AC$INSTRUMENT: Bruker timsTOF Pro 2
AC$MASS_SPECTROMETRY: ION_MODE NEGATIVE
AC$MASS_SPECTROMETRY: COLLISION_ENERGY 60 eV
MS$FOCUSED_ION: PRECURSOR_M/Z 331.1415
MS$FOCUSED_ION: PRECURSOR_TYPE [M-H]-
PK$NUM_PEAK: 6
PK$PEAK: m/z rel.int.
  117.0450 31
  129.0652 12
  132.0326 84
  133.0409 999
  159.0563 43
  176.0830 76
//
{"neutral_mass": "332.1485", "precursor_ion": "C16H19N4O4-", "fragments": "176.0830 C9H10N3O-, 159.0563 C9H7N2O-, 133.0409 C7H5N2O-, 132.0326 C7H4N2O-, 117.0450 C7H5N2-", "formula": "C16H20N4O4", "rdbe": "9", "groups": "amide, benzene ring, morpholine, imidazole", "smiles": "CC(=O)N1CCOCC1C(=O)NCCn1c(=O)[nH]c2ccccc21"}
